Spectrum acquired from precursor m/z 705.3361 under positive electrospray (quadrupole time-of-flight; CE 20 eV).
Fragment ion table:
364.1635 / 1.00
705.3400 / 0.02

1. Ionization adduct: [2M+Na]+
2. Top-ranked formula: C19H23N3O3
3. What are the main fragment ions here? 364.1635 C19H23N3NaO3+
